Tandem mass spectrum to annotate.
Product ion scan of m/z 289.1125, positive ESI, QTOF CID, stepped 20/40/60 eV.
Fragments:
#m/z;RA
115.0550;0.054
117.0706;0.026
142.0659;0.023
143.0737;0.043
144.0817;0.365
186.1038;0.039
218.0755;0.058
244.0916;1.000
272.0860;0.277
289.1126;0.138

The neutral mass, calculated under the [M+H]+ assumption, is 289.1125 - 1.0073 = 288.1052 Da.
Considering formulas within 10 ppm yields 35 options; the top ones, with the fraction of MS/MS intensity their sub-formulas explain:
C14H16N4OS +2.6 ppm, 100%
C6H12F4N8O -6.2 ppm, 100%
C16H17ClN2O +7.9 ppm, 100%
C15H17N2O2P +8.5 ppm, 100%
Fragment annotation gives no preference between C14H16N4OS and C6H12F4N8O; C14H16N4OS is the formula (+2.6 ppm, RDBE 9).
Product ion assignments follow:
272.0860 C14H14N3OS+, loss of ammonia (H3N)
244.0916 C13H14N3S+, loss of formamide (or NH3 + CO) (CH3NO)
218.0755 C11H12N3S+, loss of C3H5NO
186.1038 C11H12N3+, loss of C3H5NOS
115.0550 C9H7+, loss of C5H10N4OS
Cleavage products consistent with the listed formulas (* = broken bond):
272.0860 *C(=O)C(C)Sc1n[nH]c(-c2ccc3c(c2)CCC3)n1
244.0916 *C(C)Sc1n[nH]c(-c2ccc3c(c2)CCC3)n1
218.0755 *Sc1n[nH]c(-c2ccc3c(c2)CCC3)n1
186.1038 *c1n[nH]c(-c2ccc3c(c2)CCC3)n1
Formula C14H16N4OS - structure CC(Sc1n[nH]c(-c2ccc3c(c2)CCC3)n1)C(N)=O.
